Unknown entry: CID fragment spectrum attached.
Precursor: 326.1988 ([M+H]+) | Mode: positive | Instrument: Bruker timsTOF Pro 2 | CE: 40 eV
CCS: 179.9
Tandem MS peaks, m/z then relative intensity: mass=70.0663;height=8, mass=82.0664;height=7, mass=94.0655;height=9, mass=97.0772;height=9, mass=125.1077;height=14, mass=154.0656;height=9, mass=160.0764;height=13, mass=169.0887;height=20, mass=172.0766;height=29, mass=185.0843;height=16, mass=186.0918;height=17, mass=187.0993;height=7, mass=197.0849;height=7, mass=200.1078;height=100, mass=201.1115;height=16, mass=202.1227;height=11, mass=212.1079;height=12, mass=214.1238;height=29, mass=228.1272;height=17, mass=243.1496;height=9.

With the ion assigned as [M+H]+, the free molecule has mass 326.1988 - 1.0073 = 325.1915.
Filtering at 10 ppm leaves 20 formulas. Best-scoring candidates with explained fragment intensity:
C10H25ClFN9 +3.0 ppm, 67%
C18H23N5O +3.9 ppm, 96%
C10H27N7O3S +5.9 ppm, 73%
C13H23F4N5 +7.9 ppm, 75%
Chosen: C18H23N5O. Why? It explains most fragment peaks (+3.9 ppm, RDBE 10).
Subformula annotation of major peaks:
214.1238 C14H16NO+, loss of C4H8N4
200.1078 C13H14NO+, loss of C5H10N4
186.0918 C12H12NO+, loss of C6H12N4
172.0766 C11H10NO+, loss of C7H14N4
169.0887 C12H11N+, loss of C6H13N4O
Which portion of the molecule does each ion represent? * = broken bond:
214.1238 *CCC(CC*)c1c[nH]c2ccc(OC)cc12
Identified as COc1ccc2[nH]cc(C3CCN(Cc4cnnn4C)CC3)c2c1 (molecular formula C18H23N5O).
